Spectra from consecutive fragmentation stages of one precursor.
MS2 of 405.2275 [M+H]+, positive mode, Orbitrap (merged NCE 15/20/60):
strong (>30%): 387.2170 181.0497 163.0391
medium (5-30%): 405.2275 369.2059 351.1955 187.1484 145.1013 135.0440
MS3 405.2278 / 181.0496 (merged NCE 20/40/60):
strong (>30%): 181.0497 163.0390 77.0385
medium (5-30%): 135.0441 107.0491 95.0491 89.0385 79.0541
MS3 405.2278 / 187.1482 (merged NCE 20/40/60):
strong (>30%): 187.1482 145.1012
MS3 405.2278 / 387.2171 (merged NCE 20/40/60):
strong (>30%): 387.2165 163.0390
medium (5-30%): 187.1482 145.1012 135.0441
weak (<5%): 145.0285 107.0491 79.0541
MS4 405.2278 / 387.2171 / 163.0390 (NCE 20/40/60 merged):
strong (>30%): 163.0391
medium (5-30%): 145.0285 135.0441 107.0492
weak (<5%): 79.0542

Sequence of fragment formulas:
C23H33O6+, minus C14H24O2 gives C9H9O4+
C23H33O6+, minus C9H14O6 gives C14H19+
C23H33O6+, minus H2O gives C23H31O5+, minus C14H24O2 gives C9H7O3+
Which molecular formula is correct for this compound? C23H32O6
Name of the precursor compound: Mer NF5003B
Give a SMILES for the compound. CC1CCC2C(C)(C)C(O)C(O)CC2(C)C12Cc1c(O)cc(CO)c(C=O)c1O2
Best-known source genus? Stachybotrys
